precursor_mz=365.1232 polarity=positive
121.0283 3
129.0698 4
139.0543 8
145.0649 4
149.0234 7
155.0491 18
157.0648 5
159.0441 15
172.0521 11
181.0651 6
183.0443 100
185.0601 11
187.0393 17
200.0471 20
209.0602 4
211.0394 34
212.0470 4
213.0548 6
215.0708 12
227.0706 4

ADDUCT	[M+H]+
NEUTRAL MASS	364.1158
FORMULA	C18H20O8
FRAGMENTS	211.0394 C13H7O3+, 200.0471 C12H8O3+, 187.0393 C11H7O3+, 183.0443 C12H7O2+, 155.0491 C11H7O+
CLASS	Benzenoids > Indanes > Indanones
SMILES	CC1OC(CC(=O)OC)CC12C(=O)c1c(O)cccc1C2(O)C(=O)OC
INSTRUMENT	Orbitrap ID-X
COLLISION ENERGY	NCE 60%
